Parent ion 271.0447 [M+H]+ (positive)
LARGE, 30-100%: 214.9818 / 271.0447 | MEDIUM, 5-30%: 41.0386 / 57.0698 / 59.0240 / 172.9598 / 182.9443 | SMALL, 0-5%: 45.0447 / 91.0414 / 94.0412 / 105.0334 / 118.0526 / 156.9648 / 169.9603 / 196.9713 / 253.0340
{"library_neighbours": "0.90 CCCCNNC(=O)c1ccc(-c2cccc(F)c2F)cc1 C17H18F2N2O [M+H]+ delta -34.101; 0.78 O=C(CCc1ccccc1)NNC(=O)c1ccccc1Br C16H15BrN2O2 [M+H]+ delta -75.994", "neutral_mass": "270.0368", "formula": "C11H15BrN2O", "diagnostic_ions": "57.0698 = butyl cation", "class": "Benzene and substituted derivatives / Benzoic acids and derivatives", "smiles": "CCCCNNC(=O)c1ccc(Br)cc1", "instrument": "Orbitrap ID-X", "collision_energy": "NCE 20/30/60 merged"}
